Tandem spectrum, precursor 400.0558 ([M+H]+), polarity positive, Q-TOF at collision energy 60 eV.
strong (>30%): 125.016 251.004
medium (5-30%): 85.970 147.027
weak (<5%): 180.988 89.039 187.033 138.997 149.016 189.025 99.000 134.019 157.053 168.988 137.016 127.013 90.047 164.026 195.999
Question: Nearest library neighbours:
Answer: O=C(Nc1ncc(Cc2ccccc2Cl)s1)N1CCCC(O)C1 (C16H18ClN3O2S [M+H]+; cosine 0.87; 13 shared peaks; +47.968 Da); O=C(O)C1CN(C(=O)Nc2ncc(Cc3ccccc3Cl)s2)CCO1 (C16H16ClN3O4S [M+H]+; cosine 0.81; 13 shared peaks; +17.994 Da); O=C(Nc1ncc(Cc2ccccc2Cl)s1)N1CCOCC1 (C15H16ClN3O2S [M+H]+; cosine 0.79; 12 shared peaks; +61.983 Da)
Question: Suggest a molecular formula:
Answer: C16H18ClN3O3S2
Question: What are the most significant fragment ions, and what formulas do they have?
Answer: 251.004 C11H8ClN2OS+, 187.033 C10H7N2S+, 125.016 C7H6Cl+, 89.039 C7H5+, 85.970 C2NOS+
Question: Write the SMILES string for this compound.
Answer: CC1CN(C(=O)Nc2ncc(Cc3ccccc3Cl)s2)CCS1(=O)=O
Question: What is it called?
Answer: N-{5-[(2-chlorophenyl)methyl]-1,3-thiazol-2-yl}-2-methyl-1,1-dioxo-1lambda6-thiomorpholine-4-carboxamide
